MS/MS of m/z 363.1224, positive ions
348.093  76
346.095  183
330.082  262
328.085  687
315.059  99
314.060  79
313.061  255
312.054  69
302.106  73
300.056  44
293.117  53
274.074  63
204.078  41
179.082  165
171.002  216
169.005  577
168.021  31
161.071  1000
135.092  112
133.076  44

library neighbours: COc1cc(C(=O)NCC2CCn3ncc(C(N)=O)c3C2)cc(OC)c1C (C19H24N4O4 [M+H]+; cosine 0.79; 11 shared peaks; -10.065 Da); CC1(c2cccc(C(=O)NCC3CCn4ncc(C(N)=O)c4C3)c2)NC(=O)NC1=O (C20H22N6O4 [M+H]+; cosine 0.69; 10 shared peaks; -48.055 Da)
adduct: [M+H]+
candidate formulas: C17H19ClN4O3 (+1.5 ppm), C18H22N2O2S2 (+7.9 ppm), C12H15N10O2P (+9.4 ppm); 116 CHNOPSFCl formulas within 10 ppm
formula: C17H19ClN4O3
smiles: COc1cc(Cl)ccc1C(=O)NCC1CCn2ncc(C(N)=O)c2C1
instrument: Bruker timsTOF Pro 2
collision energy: 40 eV
ccs: 181.5
